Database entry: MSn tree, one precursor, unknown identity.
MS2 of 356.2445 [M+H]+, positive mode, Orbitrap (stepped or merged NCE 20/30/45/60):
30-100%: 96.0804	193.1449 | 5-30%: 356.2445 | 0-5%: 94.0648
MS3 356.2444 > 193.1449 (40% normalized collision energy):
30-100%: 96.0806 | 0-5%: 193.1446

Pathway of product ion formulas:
C20H30N5O+ -(C10H13NO)-> C10H17N4+
Question: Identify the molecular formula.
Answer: C20H29N5O
Question: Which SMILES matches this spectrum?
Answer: CCn1cnnc1C1CCN(CC(=O)N(c2ccccc2)C(C)C)CC1
